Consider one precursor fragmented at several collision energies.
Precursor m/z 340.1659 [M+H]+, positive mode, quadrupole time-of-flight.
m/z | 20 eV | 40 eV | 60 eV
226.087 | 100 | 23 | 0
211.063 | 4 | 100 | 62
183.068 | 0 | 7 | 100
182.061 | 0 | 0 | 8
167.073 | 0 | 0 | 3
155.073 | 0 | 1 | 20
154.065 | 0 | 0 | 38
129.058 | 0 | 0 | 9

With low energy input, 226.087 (C14H12NO2+) is the prominent product ion; with high energy input, 183.068 (C12H9NO+) is.
Q: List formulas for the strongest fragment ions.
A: 226.087 C14H12NO2+; 211.063 C13H9NO2+; 183.068 C12H9NO+; 155.073 C11H9N+; 154.065 C11H8N+
Q: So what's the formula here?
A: C19H21N3O3
Q: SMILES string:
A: c1ccc(OC)c(Nc2ccccc2C(=O)NC2CCN(C)C2=O)c1
